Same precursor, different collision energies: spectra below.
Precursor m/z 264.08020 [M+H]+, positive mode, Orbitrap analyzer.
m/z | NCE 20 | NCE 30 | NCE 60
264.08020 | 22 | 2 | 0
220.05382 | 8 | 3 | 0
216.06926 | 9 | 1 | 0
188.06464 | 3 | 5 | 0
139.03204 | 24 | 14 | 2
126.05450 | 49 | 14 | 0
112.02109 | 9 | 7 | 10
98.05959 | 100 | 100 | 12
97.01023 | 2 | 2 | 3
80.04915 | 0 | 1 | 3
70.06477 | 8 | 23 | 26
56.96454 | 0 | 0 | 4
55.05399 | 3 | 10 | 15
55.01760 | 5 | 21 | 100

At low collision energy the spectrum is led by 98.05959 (C5H8NO+); at high energy, 55.01760 (C3H3O+) takes over.
Which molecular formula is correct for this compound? C12H13N3O2S. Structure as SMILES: Cc1ccsc1-c1noc(C2CCC(=O)NC2)n1.
